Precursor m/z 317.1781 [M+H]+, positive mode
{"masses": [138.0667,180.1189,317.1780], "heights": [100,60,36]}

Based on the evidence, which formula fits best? C17H21FN4O. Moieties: urea; benzene ring; pyrrolidine; pyrazole; aryl fluoride. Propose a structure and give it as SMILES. Cc1cc(NC(=O)N2CCCC2Cc2ccc(F)cc2)n(C)n1. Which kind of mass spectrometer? Bruker timsTOF Pro 2. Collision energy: 20 eV. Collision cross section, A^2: 171.7.
